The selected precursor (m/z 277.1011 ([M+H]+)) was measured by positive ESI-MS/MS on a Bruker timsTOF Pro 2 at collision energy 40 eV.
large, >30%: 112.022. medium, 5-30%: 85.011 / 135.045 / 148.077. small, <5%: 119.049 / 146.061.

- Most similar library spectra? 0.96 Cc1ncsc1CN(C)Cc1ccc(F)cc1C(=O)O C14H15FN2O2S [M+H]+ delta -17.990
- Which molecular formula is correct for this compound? C14H16N2O2S
- Groups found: carboxylic acid; tertiary amine; benzene ring; thiazole
- Compound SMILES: Cc1ncsc1CN(C)Cc1ccccc1C(=O)O
- Proposed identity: 2-({methyl[(4-methyl-1,3-thiazol-5-yl)methyl]amino}methyl)benzoic acid
